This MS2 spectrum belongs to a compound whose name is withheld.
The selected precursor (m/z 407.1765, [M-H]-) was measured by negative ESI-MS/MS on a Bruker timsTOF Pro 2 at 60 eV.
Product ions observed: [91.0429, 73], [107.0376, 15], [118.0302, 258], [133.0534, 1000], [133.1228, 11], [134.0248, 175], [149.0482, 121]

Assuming [M-H]-, what neutral mass results? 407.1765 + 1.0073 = 408.1838 Da.
At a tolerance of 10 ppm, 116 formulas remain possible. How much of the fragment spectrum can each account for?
C27H24N2O2 0.0 ppm, 100%
C12H28N10O2S2 -0.1 ppm, 100%
C19H28N4O4S +1.6 ppm, 100%
In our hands C19H28N4O4S and C27H24N2O2 covered the product ions equally; we went with C19H28N4O4S (+1.6 ppm, RDBE 8).
Observed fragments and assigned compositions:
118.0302 C7H4NO-, loss of C12H23N3O3S
91.0429 C6H5N-, loss of C13H22N3O4S
Portions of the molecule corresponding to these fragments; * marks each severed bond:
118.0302 *C(=O)Nc1ccc(*)cc1
91.0429 *Nc1ccc(*)cc1
Structure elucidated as CC(=O)Nc1ccc(S(=O)(=O)N2CCN(C(=O)N3CCCCCC3)CC2)cc1; its formula is C19H28N4O4S.
